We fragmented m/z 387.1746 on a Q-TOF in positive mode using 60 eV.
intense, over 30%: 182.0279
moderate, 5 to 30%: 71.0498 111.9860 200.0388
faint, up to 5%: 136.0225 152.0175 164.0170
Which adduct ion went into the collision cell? [M+H]+. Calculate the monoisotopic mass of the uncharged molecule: 386.1664. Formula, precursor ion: C21H27N2O3S+. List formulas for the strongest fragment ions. 182.0279 C8H8NO2S+, 111.9860 C4H2NOS+, 71.0498 C4H7O+. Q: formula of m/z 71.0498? C4H7O+. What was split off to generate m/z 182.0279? C13H19NO. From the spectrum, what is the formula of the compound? C21H26N2O3S. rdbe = 10. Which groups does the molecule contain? amide; benzene ring; piperidine; thiazole. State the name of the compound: 4-(3,4-dimethylphenoxy)-1-[2-(oxolan-2-yl)-1,3-thiazole-4-carbonyl]piperidine. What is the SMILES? Cc1ccc(OC2CCN(C(=O)c3csc(C4CCCO4)n3)CC2)cc1C.
